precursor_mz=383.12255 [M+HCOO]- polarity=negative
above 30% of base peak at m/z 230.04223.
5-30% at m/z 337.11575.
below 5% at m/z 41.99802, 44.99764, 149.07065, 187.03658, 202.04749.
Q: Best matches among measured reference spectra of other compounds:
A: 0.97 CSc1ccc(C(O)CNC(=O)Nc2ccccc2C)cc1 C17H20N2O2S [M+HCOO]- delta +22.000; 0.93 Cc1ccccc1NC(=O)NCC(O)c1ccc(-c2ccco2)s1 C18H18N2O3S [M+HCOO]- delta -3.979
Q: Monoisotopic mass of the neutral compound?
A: 338.1242
Q: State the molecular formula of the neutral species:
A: C17H17F3N2O2
Q: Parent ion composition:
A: C18H18F3N2O4-
Q: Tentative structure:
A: Cc1ccc(NC(=O)NCC(O)c2ccc(C(F)(F)F)cc2)cc1
Q: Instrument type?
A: Orbitrap ID-X
Q: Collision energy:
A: NCE 20%
